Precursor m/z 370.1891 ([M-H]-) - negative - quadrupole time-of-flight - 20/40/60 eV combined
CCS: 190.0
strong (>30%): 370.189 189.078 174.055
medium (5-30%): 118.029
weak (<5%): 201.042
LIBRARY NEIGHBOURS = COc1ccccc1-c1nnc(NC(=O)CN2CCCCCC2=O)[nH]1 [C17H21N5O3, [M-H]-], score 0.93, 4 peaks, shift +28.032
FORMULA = C19H25N5O3
SMILES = COc1ccccc1-c1nnc(NC(=O)CCC2CCN(C(C)=O)CC2)[nH]1
NAME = 3-(1-acetylpiperidin-4-yl)-N-[5-(2-methoxyphenyl)-4H-1,2,4-triazol-3-yl]propanamide
